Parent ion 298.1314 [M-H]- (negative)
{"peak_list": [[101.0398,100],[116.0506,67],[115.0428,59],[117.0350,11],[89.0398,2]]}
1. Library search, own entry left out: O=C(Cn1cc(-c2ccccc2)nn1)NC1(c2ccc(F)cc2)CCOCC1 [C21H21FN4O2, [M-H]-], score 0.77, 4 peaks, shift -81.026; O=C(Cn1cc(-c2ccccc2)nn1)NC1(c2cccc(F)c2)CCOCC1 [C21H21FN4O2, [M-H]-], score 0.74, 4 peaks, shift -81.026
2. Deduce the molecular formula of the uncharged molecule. C15H17N5O2
3. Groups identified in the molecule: amide, lactam, benzene ring
4. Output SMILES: CN1CCCN(C(=O)c2nn[nH]c2-c2ccccc2)CC1=O
5. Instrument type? Bruker timsTOF Pro 2
6. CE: 60 eV
7. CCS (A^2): 172.3
